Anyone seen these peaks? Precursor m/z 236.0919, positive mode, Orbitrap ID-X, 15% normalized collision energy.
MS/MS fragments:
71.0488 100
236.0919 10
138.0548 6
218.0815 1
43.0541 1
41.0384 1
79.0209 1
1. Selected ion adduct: [M+H]+
2. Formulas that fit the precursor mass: C12H13NO4 (+0.7 ppm), C10H15F2NOS (+1.6 ppm), C9H14FNO5 (-4.2 ppm), C7H14ClN5O2 (+4.3 ppm), C13H9N5 (-5.0 ppm)
3. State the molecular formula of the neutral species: C12H13NO4
4. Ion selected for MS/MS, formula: C12H14NO4+
5. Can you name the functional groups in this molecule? carboxylic acid, amide, benzene ring
6. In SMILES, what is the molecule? O=C(O)c1cccc(NC(=O)C2CCCO2)c1
